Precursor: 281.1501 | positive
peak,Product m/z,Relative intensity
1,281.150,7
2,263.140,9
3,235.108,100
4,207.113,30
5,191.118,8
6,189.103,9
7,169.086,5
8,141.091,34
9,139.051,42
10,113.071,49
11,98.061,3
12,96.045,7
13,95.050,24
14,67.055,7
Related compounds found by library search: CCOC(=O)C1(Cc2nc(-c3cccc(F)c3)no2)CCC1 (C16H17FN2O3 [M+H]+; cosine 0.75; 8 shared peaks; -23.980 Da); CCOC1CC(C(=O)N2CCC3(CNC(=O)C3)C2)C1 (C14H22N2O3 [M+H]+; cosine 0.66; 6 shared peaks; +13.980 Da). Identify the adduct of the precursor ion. [M+H]+. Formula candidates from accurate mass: C14H20N2O4 (+1.8 ppm), C12H22F2N2OS (+2.6 ppm), C12H25O5P (-4.1 ppm), C12H17FN6O (-7.0 ppm), C14H21ClN4 (-9.5 ppm); 18 CHNOPSFCl formulas within 10 ppm. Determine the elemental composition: C14H20N2O4. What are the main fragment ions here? 235.108 C12H15N2O3+; 207.113 C11H15N2O2+; 141.091 C8H13O2+; 139.051 C6H7N2O2+; 113.071 C5H9N2O+. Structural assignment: CCOC(=O)C1(C(=O)NCc2cc(C)on2)CCCC1. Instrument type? Bruker timsTOF Pro 2. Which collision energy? 20 eV. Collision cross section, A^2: 164.9.
